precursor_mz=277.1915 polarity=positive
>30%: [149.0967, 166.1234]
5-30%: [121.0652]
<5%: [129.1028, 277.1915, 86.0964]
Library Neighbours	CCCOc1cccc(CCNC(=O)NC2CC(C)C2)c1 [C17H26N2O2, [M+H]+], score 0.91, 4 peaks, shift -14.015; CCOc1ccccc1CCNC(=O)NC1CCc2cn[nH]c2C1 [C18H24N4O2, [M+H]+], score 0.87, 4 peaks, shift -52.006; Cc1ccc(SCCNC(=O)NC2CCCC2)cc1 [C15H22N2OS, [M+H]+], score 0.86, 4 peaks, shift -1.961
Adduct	[M+H]+
Candidate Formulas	C16H24N2O2 (+1.6 ppm), C14H29O3P (-4.4 ppm), C9H21FN8O (+7.2 ppm); 7 CHNOPSFCl formulas within 10 ppm
Formula	C16H24N2O2
Fragments	166.1234 C10H16NO+; 149.0967 C10H13O+; 129.1028 C6H13N2O+; 121.0652 C8H9O+
Smiles	COc1cccc(CC(C)NC(=O)NC2CC(C)C2)c1
Instrument	Bruker timsTOF Pro 2
Collision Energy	20 eV
Ccs	165.1
